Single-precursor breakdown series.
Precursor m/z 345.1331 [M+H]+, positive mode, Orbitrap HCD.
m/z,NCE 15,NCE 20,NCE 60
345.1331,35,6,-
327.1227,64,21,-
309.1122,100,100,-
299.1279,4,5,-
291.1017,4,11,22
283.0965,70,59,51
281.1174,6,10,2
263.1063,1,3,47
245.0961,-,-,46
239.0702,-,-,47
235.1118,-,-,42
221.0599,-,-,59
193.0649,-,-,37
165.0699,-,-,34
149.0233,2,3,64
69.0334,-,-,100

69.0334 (C4H5O+) becomes the base peak at high energy, while 309.1122 (C19H17O4+) holds that role at low energy.
FRAGMENTS	327.1227 C19H19O5+, 309.1122 C19H17O4+, 291.1017 C19H15O3+, 283.0965 C17H15O4+, 263.1063 C18H15O2+, 239.0702 C15H11O3+, 221.0599 C15H9O2+, 193.0649 C14H9O+
FORMULA	C19H20O6
CLASS	Tetralins
NAME	Elmycin A
SMILES	CC1CC(=O)C2=C(C1)CC(O)C1(O)C2C(=O)c2cccc(O)c2C1O
